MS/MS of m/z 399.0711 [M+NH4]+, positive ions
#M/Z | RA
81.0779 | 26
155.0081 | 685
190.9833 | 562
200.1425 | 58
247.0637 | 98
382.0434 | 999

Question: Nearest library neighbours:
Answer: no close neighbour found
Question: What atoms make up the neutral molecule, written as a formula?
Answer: C15H18Cl2FNO3S
Question: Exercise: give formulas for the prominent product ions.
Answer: 382.0434 C15H19Cl2FNO3S+
Question: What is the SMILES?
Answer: CC(NC(=O)C(C)(C)S(=O)(=O)C1CC1)c1c(Cl)ccc(F)c1Cl
Question: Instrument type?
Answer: Bruker timsTOF Pro 2
Question: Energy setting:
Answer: 20/40/60 eV combined
Question: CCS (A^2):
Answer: 259.5
